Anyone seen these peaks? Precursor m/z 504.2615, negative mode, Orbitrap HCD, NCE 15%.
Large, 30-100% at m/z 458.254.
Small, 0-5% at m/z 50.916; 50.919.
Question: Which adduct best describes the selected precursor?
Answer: [M+HCOO]-
Question: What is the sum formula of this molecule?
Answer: C27H33N5O2
Question: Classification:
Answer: Pyrazoles
Question: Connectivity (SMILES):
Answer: Nc1c(C(=O)NCc2ccc(C(=O)NCCCC3CCCCC3)cc2)cnn1-c1ccccc1
